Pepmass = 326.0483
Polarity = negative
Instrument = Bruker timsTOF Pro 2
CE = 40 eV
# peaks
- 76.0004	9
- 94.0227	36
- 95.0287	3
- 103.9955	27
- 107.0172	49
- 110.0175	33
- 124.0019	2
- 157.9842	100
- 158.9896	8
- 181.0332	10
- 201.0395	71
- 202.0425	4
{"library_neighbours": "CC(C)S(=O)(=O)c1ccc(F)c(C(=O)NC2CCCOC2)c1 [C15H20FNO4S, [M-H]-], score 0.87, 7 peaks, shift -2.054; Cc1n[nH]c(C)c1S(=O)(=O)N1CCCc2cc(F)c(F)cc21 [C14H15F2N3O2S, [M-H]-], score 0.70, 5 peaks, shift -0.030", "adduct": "[M-H]-", "candidate_formulas": "C12H13F4NO3S (+1.1 ppm), C13H15ClN3O3P (+5.0 ppm), C11H16Cl2F5N (-7.4 ppm); 78 CHNOPSFCl formulas within 10 ppm", "formula": "C12H13F4NO3S", "precursor_ion": "C12H12F4NO3S-", "groups": "amide; sulfone; benzene ring; trifluoromethyl; aryl fluoride", "smiles": "CC(C)S(=O)(=O)c1ccc(F)c(C(=O)NCC(F)(F)F)c1"}
